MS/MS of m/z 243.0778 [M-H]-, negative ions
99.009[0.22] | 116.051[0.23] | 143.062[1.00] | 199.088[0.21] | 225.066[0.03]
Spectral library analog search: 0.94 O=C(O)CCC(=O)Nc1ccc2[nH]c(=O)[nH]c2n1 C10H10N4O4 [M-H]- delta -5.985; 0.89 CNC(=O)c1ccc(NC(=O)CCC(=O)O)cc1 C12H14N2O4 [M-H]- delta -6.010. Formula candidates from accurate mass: C13H12N2O3 (+1.2 ppm), C6H18ClN4O2P (-2.1 ppm), C10H19ClF2S (-5.4 ppm), C7H14F2N2O5 (-8.2 ppm); 21 CHNOPSFCl formulas within 10 ppm. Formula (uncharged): C13H12N2O3. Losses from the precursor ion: H2O (water) to 225.066; CO2 (carbon dioxide) to 199.088. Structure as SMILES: O=C(O)CCC(=O)Nc1cnc2ccccc2c1. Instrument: Bruker timsTOF Pro 2. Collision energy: stepped 20/40/60 eV. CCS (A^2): 155.7.
